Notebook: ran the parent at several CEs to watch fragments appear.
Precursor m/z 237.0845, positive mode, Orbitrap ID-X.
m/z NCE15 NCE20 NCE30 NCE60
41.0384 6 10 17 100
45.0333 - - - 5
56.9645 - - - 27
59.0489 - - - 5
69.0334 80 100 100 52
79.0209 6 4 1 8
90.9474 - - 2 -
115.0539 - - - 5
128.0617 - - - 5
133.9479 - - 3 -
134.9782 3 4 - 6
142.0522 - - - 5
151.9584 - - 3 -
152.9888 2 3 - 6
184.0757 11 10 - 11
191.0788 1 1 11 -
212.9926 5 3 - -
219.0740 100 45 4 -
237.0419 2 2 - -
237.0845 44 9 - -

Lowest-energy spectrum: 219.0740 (C9H10F3N2O+) on top. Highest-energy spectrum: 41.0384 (C3H5+) on top.
Question: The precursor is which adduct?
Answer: [M+H]+
Question: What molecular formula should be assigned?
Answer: C9H11F3N2O2
Question: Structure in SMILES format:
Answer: Cc1cc(C(F)(F)F)nn1CC(C)C(=O)O
